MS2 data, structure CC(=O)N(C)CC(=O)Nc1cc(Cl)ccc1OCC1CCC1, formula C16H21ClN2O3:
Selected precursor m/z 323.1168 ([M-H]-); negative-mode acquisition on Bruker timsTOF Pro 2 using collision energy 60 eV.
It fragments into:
(132.009 47%) (C7H2NO2-)
(140.999 4%)
(142.006 7%) (C6H5ClNO-)
(167.986 100%) (C7H3ClNO2-)
CCS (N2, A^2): 178.3
